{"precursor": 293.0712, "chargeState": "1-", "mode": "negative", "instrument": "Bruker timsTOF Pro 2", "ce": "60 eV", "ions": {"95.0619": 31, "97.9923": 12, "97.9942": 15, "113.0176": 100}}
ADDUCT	[M-H]-
CANDIDATE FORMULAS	C12H14N4O3S (-0.6 ppm), C10H8F2N8O (-1.5 ppm), C20H10N2O (-2.8 ppm), C14H15ClN2O3 (+4.6 ppm), C10H19ClF3O2P (+7.3 ppm); 51 CHNOPSFCl formulas within 10 ppm
FORMULA	C12H14N4O3S
SMILES	Cc1cc(C)n(CC(=O)NCc2nc(C(=O)O)cs2)n1
